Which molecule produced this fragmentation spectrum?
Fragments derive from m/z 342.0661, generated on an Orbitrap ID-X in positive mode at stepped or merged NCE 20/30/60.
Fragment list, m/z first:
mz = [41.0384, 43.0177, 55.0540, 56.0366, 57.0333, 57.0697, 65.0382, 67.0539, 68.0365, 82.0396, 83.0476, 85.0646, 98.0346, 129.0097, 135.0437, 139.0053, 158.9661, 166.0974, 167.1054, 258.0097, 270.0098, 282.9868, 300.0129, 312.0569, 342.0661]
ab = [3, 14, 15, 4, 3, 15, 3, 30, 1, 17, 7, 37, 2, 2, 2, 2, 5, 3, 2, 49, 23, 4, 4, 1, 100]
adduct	[M+H]+
formula	C14H16ClN3O3S
smiles	O=S(=O)(Nc1cnn(C2CCOCC2)c1)c1cccc(Cl)c1
